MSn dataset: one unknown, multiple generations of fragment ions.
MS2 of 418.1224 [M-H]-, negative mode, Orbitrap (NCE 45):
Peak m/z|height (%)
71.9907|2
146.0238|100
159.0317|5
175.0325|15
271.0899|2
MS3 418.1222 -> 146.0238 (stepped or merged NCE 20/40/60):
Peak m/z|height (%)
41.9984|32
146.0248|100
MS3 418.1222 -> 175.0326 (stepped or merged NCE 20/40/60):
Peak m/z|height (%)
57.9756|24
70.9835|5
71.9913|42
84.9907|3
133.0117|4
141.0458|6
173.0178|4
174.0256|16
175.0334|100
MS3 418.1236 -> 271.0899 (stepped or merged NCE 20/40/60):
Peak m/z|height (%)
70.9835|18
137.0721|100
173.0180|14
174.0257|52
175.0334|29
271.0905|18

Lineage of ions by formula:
C23H20N3O3S- -(C15H16N2OS)-> C8H4NO2-
C23H20N3O3S- -(C14H13NO3)-> C9H7N2S-
C23H20N3O3S- -(C8H5NO2)-> C15H15N2OS-
Formula: C23H21N3O3S
Name: 2-(1,3-dioxo-1,3-dihydro-2H-isoindol-2-yl)-4-methyl-N-(4-phenyl-1,3-thiazol-2-yl)pentanamide
Smiles: c1ccc2c(c1)C(=O)N(C(CC(C)C)C(=O)Nc1nc(-c3ccccc3)cs1)C2=O
